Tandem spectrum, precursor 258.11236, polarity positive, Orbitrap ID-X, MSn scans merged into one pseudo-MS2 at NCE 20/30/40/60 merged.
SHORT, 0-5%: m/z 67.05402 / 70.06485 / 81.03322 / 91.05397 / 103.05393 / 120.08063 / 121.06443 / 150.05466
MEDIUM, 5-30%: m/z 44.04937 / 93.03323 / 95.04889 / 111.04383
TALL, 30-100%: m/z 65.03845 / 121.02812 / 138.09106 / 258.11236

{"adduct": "[M+H]+", "formula": "C15H15NO3", "smiles": "O=C(c1ccccc1O)N1CCC(c2ccco2)C1"}
